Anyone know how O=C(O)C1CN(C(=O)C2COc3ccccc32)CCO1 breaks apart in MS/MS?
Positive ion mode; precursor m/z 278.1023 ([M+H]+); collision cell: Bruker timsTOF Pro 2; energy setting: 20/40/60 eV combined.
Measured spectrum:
#1 65.039=0.03
#2 86.060=0.21
#3 91.055=1.00
#4 119.049=0.92
#5 132.066=0.30
#6 232.096=0.14
#7 278.102=0.32
